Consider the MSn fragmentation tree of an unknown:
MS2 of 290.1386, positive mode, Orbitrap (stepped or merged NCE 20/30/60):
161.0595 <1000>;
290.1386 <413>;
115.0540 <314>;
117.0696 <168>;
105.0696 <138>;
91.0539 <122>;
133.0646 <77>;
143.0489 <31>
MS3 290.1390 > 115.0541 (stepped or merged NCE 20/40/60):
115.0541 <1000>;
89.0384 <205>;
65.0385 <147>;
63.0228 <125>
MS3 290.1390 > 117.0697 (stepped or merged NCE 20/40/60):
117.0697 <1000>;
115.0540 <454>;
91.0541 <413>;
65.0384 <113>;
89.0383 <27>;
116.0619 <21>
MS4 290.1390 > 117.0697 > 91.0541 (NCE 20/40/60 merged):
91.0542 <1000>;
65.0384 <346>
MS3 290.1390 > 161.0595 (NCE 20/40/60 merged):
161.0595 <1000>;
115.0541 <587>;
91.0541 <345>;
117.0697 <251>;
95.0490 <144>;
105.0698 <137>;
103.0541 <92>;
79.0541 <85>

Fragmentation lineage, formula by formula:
C16H20NO4+ -(C7H13NO4)-> C9H7+
C16H20NO4+ -(C7H11NO4)-> C9H9+ -(C2H2)-> C7H7+
C16H20NO4+ -(C6H11NO2)-> C10H9O2+
adduct	[M+H]+
formula	C16H19NO4
smiles	O=C(O)C1CCCCN1C(=O)c1cccc2c1COCC2
